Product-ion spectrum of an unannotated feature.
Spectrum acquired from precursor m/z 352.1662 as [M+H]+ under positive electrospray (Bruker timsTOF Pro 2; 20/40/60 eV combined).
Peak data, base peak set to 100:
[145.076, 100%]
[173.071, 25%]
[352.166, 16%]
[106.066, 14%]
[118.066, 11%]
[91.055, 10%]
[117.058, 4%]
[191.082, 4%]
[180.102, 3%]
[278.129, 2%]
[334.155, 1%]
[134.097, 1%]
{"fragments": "173.071 C10H9N2O+; 145.076 C9H9N2+; 118.066 C8H8N+; 106.066 C7H8N+; 91.055 C7H7+", "diagnostic_ions": "91.055 = benzyl/tropylium", "formula": "C20H21N3O3", "groups": "carboxylic acid, amide, benzene ring, pyrazole", "smiles": "CC(Cc1ccc(NC(=O)Cc2nn(C)c3ccccc23)cc1)C(=O)O"}
